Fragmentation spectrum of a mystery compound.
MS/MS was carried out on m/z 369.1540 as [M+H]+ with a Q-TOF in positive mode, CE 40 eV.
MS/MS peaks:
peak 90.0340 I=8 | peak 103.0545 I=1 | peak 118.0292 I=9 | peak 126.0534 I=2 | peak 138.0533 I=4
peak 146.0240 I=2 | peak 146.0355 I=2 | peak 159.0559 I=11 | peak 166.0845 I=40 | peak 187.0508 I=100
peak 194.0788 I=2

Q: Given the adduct [M+H]+, what is the neutral mass? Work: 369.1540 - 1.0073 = 368.1467 Da.
Of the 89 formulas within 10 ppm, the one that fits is C17H19F3N4O2 (+1.9 ppm, RDBE 9).
Working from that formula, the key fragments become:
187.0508 C10H7N2O2+, loss of C7H13F3N2
166.0845 C7H11F3N+, loss of C10H9N3O2
138.0533 C5H7F3N+, loss of C12H13N3O2
118.0292 C7H4NO+, loss of C10H16F3N3O
90.0340 C6H4N+, loss of C11H16F3N3O2
Identified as Cc1nnc(-c2ccc(C(=O)N3CCCN(CC(F)(F)F)CC3)cc2)o1 (molecular formula C17H19F3N4O2).
